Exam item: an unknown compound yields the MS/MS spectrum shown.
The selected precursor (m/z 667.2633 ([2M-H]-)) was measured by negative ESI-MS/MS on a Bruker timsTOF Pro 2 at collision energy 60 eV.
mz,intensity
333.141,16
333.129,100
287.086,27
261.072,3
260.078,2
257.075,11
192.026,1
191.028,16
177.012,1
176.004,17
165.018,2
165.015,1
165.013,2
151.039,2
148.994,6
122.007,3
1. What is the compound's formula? C17H22N2O3S
2. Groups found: amide; thiophene
3. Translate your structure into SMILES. CCOC1CC(NC(=O)c2cc3sccc3[nH]2)C12CCOCC2
4. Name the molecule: N-{3-ethoxy-7-oxaspiro[3.5]nonan-1-yl}-4H-thieno[3,2-b]pyrrole-5-carboxamide
